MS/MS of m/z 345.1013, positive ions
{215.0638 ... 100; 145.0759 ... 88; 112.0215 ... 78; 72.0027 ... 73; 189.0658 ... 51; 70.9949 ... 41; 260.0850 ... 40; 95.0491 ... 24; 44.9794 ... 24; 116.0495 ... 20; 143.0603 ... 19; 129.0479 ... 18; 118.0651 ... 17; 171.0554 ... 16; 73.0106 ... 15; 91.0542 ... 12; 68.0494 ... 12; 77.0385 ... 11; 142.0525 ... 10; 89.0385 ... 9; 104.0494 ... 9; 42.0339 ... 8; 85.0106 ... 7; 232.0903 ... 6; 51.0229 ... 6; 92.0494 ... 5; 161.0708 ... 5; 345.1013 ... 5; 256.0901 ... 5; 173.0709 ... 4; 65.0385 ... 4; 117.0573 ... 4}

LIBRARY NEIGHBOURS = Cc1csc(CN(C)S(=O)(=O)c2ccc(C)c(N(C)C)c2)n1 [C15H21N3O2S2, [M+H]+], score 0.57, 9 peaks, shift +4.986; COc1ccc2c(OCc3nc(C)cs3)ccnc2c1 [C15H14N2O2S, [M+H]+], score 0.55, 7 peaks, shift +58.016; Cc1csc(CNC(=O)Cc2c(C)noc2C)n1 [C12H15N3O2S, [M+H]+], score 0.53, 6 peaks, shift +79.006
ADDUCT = [M+H]+
NEUTRAL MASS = 344.0943
FORMULA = C16H16N4O3S
GROUPS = carboxylic acid; amide; aniline nitrogen; benzene ring; thiazole
SMILES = c1(N2N=C(C(=O)O)CC2C(=O)NCc2nc(C)cs2)ccccc1
INSTRUMENT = Orbitrap ID-X, MSn scans merged into one pseudo-MS2
COLLISION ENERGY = merged NCE 20/30/40/60
